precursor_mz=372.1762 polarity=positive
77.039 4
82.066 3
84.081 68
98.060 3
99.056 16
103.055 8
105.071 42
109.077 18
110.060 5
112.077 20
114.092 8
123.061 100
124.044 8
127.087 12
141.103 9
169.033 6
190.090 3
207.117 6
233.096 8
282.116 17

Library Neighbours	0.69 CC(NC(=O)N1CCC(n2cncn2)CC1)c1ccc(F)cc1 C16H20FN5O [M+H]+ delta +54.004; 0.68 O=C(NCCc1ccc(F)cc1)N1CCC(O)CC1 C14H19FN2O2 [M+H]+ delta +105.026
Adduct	[M+H]+
Formula	C17H26FN3O3S
Fragments	127.087 C6H11N2O+, 123.061 C8H8F+, 112.077 C6H10NO+, 99.056 C4H7N2O+, 84.081 C5H10N+
Diagnostic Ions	84.081 = tetrahydropyridinium (piperidine type); 77.039 = phenyl
Groups	sulfonamide; urea; benzene ring; piperidine; aryl fluoride
Name	N-[(3-fluoro-4-methylphenyl)methyl]-4-(propane-1-sulfonamido)piperidine-1-carboxamide
Smiles	CCCS(=O)(=O)NC1CCN(C(=O)NCc2ccc(C)c(F)c2)CC1
Instrument	Bruker timsTOF Pro 2
Collision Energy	40 eV
Ccs	183.9
